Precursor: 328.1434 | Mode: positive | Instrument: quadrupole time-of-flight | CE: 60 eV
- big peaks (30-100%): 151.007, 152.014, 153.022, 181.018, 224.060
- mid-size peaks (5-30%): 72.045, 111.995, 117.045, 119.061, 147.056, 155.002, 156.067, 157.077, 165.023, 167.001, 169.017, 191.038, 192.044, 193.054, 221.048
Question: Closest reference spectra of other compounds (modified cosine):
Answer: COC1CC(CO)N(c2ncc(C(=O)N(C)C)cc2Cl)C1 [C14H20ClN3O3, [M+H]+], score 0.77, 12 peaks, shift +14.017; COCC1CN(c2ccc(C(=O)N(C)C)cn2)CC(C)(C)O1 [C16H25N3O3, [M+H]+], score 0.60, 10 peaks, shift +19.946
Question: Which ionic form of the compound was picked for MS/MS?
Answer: [M+H]+
Question: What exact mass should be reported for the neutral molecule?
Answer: 327.1350
Question: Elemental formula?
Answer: C15H22ClN3O3
Question: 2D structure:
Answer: COCC1CC(OC)CN1c1ncc(C(=O)N(C)C)cc1Cl
